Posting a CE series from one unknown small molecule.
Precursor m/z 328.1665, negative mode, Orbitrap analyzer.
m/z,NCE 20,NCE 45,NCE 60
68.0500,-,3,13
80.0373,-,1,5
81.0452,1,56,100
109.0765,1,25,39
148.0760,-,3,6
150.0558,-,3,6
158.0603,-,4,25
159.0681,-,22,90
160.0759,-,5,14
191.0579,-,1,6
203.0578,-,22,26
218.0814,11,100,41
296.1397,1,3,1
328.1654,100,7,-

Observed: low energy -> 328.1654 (C18H22N3O3-) base peak; high energy -> 81.0452 (C4H5N2-) base peak.
Adduct: [M-H]-
Formula: C18H23N3O3
Smiles: CCn1cc(C2C(C(=O)OC)=C(C)NC3=C2C(=O)CCC3)c(C)n1
Name: methyl 4-(1-ethyl-3-methyl-1H-pyrazol-4-yl)-2-methyl-5-oxo-1,4,5,6,7,8-hexahydro-3-quinolinecarboxylate
